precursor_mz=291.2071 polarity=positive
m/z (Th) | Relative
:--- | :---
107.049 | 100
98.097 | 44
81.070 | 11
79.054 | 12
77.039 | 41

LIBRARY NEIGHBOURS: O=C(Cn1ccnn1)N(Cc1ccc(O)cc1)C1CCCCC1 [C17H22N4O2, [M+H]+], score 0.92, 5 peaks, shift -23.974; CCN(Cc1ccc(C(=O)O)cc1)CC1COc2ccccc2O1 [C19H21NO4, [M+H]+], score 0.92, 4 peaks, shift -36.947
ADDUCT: [M+H]+
NEUTRAL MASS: 290.1994
CANDIDATE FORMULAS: C10H26N8S (-1.0 ppm), C17H26N2O2 (+1.4 ppm), C15H31O3P (-4.3 ppm), C15H25F3N2 (+9.8 ppm); 8 CHNOPSFCl formulas within 10 ppm
FORMULA: C17H26N2O2
FRAGMENTS: 107.049 C7H7O+, 98.097 C6H12N+, 81.070 C6H9+, 79.054 C6H7+, 77.039 C6H5+
SMILES: CCCNC(=O)C1(NCc2ccc(O)cc2)CCCCC1
INSTRUMENT: Bruker timsTOF Pro 2
COLLISION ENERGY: 60 eV
CCS: 176.3
